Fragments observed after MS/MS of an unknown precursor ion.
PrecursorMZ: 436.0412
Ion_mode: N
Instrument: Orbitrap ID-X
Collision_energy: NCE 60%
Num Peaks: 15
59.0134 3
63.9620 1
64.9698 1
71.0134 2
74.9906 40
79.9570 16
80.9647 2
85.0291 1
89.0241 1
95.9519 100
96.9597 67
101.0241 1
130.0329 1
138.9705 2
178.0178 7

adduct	[M-H]-
neutral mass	437.0484
diagnostic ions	96.9597 = hydrogen sulfate, 79.9570 = SO3 radical anion
formula	C12H23NO10S3
rdbe	2
name	Glucoraphanin
smiles	C[S+]([O-])CCCCC(=NOS(=O)(=O)O)SC1OC(CO)C(O)C(O)C1O
reported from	Brassica oleracea, Brassica rapa, among others
